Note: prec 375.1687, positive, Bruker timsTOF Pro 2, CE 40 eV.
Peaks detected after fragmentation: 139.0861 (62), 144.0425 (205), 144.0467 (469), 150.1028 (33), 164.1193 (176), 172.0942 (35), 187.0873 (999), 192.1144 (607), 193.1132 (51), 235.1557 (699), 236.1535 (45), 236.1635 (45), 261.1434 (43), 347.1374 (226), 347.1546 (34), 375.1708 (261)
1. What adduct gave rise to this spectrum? [M+Na]+
2. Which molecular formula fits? C21H24N2O3
3. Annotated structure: COc1ccccc1CC(=O)NCc1cccc(NC(=O)C2CCC2)c1
